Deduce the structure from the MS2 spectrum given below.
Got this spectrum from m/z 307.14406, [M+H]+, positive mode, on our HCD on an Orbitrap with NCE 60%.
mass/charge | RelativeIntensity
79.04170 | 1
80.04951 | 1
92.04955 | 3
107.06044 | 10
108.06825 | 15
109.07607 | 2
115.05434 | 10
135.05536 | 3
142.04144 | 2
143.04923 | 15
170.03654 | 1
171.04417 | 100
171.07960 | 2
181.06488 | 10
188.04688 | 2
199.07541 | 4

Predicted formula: C19H18N2O2. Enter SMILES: CCOc1ccc2ccccc2c1C(=O)NCc1cccnc1.
